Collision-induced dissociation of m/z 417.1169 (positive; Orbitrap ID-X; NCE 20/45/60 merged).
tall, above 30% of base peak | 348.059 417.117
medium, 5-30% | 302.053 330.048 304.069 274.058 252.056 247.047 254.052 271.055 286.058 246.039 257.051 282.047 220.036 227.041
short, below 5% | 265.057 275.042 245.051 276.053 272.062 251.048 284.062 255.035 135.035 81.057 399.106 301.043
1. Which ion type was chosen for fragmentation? [M+H]+
2. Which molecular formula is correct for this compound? C20H15F3N4O3
3. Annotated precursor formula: C20H16F3N4O3+
4. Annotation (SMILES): n1c(N2CC3C(N)C3C2)c(F)cc2c(=O)c(C(=O)O)cn(-c3ccc(F)cc3F)c12
5. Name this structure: Trovafloxacin
